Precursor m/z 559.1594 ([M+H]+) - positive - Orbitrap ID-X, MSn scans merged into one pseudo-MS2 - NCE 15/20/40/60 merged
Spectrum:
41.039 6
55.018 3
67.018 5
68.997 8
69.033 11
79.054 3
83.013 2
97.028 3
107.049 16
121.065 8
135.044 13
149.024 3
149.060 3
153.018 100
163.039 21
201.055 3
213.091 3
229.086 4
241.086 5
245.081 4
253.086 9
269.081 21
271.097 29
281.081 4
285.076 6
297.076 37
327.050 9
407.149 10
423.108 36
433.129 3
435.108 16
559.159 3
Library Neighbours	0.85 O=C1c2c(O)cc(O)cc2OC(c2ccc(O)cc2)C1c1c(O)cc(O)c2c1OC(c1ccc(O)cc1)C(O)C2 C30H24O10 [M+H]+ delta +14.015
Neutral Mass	558.1526
Formula	C31H26O10
Precursor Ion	C31H27O10+
Diagnostic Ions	107.049 = hydroxybenzyl
Class	Phenylpropanoids and polyketides > Isoflavonoids > Pyranoisoflavonoids
Smiles	COc1ccc(C2Oc3cc(O)cc(O)c3C(=O)C2c2c(O)cc3c(c2O)CC(O)C(c2ccc(O)cc2)O3)cc1
